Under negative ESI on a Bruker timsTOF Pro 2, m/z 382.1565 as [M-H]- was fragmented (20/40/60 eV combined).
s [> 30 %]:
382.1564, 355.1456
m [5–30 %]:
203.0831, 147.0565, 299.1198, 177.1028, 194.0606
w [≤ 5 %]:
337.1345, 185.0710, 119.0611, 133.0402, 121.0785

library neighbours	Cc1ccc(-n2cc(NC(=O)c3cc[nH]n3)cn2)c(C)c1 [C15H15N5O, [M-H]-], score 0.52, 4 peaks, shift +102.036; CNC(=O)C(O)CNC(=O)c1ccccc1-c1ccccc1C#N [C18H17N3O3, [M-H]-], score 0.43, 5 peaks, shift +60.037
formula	C24H21N3O2
fragments	355.1456 C23H19N2O2-; 337.1345 C23H17N2O-; 299.1198 C20H15N2O-; 203.0831 C11H11N2O2-; 194.0606 C13H8NO-; 185.0710 C11H9N2O-; 177.1028 C10H13N2O-; 147.0565 C8H7N2O-
rdbe	16
smiles	CCC(=O)Nc1ccc(NC(=O)c2ccccc2-c2ccccc2C#N)cc1C
